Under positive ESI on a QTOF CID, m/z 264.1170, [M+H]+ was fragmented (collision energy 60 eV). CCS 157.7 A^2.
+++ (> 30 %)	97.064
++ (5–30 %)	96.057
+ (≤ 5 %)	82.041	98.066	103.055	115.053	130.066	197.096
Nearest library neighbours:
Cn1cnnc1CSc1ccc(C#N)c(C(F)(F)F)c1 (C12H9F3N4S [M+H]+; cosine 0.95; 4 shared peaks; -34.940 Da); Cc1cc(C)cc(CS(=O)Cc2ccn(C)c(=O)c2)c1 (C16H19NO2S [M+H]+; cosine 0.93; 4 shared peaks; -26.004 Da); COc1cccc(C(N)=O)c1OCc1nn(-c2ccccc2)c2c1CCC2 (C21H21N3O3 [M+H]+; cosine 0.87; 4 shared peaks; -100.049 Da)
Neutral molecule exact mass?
263.1092
Write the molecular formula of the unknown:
C13H17N3OS
Top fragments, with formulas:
96.057 C4H6N3+; 82.041 C3H4N3+
Q: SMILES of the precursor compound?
CC(C)c1ccc(S(=O)Cc2nncn2C)cc1
What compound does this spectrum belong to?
4-methyl-3-{[4-(propan-2-yl)benzenesulfinyl]methyl}-4H-1,2,4-triazole
